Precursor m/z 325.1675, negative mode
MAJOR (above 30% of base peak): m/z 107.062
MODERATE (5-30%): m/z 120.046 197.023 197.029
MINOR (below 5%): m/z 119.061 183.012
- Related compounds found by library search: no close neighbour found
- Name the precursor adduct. [M-H]-
- neutral_monoisotopic_mass: 326.1743
- Candidate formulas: C13H25F3N4S (-1.3 ppm), C18H22N4O2 (+1.5 ppm), C13H28FN2O4P (-7.0 ppm), C12H27ClN4O4 (+8.3 ppm); 34 CHNOPSFCl formulas within 10 ppm
- Assigned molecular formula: C18H22N4O2
- What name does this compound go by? N-(2-{[2-methyl-4-(propan-2-yl)pyrimidin-5-yl]formamido}ethyl)benzamide
- Write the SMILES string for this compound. Cc1ncc(C(=O)NCCNC(=O)c2ccccc2)c(C(C)C)n1
- Instrument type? Bruker timsTOF Pro 2
- CE: 60 eV
- Collision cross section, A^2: 182.2
